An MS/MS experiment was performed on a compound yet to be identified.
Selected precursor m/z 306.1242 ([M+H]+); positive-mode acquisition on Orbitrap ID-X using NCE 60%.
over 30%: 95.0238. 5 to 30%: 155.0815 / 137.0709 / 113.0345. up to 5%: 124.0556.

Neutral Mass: 305.1176
Precursor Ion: C15H17FN3O3+
Fragments: 137.0709 C7H9N2O+, 124.0556 C7H7FN+, 95.0238 C4H3N2O+
Formula: C15H16FN3O3
Rdbe: 9
Groups: carboxylic acid; amide; benzene ring; pyrazole; aryl fluoride
Smiles: CC(C)n1ccc(C(=O)NC(C(=O)O)c2ccccc2F)n1
